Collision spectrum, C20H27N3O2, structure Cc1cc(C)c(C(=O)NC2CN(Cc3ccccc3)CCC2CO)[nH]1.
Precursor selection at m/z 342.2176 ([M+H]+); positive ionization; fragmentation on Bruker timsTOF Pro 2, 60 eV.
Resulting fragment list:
65.0392: 2% "C5H5+", 67.0552: 2% "C5H7+",
77.0391: 3% "C6H5+", 91.0547: 100% "C7H7+",
94.0657: 15% "C6H8N+", 122.0605: 40% "C7H8NO+"
CCS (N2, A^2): 191.5
